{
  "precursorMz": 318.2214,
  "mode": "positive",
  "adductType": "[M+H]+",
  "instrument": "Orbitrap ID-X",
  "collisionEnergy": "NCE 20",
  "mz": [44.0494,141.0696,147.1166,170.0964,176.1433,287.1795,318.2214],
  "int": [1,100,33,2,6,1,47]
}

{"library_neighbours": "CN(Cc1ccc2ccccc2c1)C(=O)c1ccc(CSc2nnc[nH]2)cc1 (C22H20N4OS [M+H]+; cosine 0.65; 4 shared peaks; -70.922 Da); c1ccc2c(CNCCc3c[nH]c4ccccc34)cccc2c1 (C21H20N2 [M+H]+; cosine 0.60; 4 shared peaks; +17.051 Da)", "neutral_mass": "317.2143", "candidate_formulas": "C13H25F2N7 (+0.5 ppm), C23H27N (-0.7 ppm), C15H31N3O2S (+1.3 ppm), C10H26F3N7O (-3.1 ppm), C20H28FNO (-4.3 ppm); 6 CHNOPSFCl formulas within 5 ppm", "formula": "C23H27N", "fragments": "176.1433 C12H18N+, 147.1166 C11H15+, 141.0696 C11H9+", "class": "Naphthalenes", "groups": "tertiary amine, benzene ring", "name": "butenafine", "smiles": "CN(Cc1ccc(C(C)(C)C)cc1)Cc1cccc2ccccc12"}
